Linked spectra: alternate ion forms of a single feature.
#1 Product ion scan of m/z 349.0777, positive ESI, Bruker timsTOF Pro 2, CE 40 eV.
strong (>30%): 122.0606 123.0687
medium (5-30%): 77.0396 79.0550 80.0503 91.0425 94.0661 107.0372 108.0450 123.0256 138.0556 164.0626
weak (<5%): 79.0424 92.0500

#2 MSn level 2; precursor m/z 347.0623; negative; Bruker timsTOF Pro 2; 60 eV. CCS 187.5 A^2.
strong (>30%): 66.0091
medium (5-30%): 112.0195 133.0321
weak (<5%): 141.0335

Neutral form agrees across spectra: 348.0704 from 349.0777 as [M+H]+; 348.0696 from 347.0623 as [M-H]-.
What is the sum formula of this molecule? C15H13FN4O3S. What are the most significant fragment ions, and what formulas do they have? from the [M+H]+ precursor, 164.0626 C8H7FN3+; 122.0606 C7H8NO+; 92.0500 C6H6N+. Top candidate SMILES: COc1cccc(CS(=O)(=O)c2nnc(-c3ccccc3F)[nH]2)n1.
